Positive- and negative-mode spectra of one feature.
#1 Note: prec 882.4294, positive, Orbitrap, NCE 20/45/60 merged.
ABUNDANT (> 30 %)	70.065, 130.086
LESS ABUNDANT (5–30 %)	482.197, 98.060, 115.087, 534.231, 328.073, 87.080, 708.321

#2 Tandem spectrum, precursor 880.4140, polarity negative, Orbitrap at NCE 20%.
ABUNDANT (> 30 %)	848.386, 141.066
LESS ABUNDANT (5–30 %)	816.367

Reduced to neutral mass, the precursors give 881.4221 from 882.4294 as [M+H]+, 881.4213 from 880.4140 as [M-H]-.
Identify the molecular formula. C49H55N9O7. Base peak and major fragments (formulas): from the [M+H]+ precursor, 130.086 C6H12NO2+, 70.065 C4H8N+. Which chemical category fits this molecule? Organic acids and derivatives > Carboxylic acids and derivatives > Amino acids, peptides, and analogues. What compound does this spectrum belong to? Elbasvir. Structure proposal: COC(=O)NC(C(=O)N1CCCC1c1ncc(-c2ccc3c(c2)OC(c2ccccc2)n2c-3cc3cc(-c4cnc(C5CCCN5C(=O)C(NC(=O)OC)C(C)C)[nH]4)ccc32)[nH]1)C(C)C.
